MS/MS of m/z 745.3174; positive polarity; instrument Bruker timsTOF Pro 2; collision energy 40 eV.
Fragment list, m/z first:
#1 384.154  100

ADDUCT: [2M+Na]+
FORMULA: C18H23N3O5
